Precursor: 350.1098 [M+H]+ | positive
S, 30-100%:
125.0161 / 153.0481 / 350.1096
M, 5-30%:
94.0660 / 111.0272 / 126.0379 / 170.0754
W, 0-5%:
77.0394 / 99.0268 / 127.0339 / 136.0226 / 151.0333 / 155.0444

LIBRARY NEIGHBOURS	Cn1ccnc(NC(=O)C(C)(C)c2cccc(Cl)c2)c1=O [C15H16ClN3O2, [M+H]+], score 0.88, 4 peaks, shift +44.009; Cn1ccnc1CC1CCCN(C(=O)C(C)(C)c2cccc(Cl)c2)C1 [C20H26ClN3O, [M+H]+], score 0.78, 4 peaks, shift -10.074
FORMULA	C17H20ClN3OS
FRAGMENTS	170.0754 C7H12N3S+; 153.0481 C7H9N2S+; 126.0379 C6H8NS+; 125.0161 C5H5N2S+; 94.0660 C6H8N+
GROUPS	amide, benzene ring, thiazole, aryl chloride
NAME	N-[(6S)-2-amino-4,5,6,7-tetrahydro-1,3-benzothiazol-6-yl]-2-(4-chlorophenyl)-2-methylpropanamide
SMILES	CC(C)(C(=O)NC1CCc2nc(N)sc2C1)c1ccc(Cl)cc1
INSTRUMENT	Bruker timsTOF Pro 2
COLLISION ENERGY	stepped 20/40/60 eV
CCS	174.3
